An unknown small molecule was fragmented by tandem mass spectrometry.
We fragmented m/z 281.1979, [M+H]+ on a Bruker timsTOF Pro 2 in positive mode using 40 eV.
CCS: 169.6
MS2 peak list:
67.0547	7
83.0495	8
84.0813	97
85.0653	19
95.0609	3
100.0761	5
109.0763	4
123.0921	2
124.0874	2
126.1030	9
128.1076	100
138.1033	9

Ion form [M+H]+; neutral M computed as 281.1979 - 1.0073 = 280.1906.
My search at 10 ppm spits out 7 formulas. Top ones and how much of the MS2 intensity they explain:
C11H25FN4O3 -1.6 ppm, 87%
C14H24N4O2 +2.5 ppm, 100%
C12H29N2O3P -3.4 ppm, 91%
C9H25ClN8 +5.5 ppm, 83%
Of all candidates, C14H24N4O2 explains the product ions best (+2.5 ppm, RDBE 5).
Taking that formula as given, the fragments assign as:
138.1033 C7H12N3+, loss of C7H13NO2
128.1076 C7H14NO+, loss of C7H11N3O
126.1030 C6H12N3+, loss of C8H13NO2
85.0653 C5H9O+, loss of C9H16N4O
84.0813 C5H10N+, loss of C9H15N3O2
83.0495 C5H7O+, loss of C9H18N4O
67.0547 C5H7+, loss of C9H18N4O2
Solution: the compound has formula C14H24N4O2 and SMILES Cc1nn(C)c(C)c1NC(=O)CN(C)CC1CCCO1.
